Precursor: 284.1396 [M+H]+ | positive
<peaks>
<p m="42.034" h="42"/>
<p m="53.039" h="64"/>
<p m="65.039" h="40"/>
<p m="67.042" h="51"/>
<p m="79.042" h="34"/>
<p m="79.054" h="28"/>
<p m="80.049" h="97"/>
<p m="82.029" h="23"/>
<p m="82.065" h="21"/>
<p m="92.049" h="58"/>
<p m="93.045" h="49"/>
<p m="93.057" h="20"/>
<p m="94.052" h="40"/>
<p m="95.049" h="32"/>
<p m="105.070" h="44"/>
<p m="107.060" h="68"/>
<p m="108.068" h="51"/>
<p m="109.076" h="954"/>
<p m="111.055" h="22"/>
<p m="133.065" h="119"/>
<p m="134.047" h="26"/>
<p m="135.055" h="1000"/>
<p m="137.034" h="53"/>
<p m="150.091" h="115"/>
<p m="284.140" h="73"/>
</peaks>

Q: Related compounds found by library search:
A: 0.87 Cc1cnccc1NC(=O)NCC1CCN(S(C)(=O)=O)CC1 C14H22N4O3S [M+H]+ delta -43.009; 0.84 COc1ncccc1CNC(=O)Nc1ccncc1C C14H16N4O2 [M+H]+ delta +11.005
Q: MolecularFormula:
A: C16H17N3O2
Q: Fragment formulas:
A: 150.091 C9H12NO+; 135.055 C7H7N2O+; 133.065 C9H9O+; 109.076 C6H9N2+; 80.049 C5H6N+
Q: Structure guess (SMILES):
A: Cc1cnccc1NC(=O)NC1c2ccccc2CC1O
Q: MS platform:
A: Orbitrap ID-X, MSn scans merged into one pseudo-MS2
Q: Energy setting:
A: stepped or merged NCE 20/30/40/60
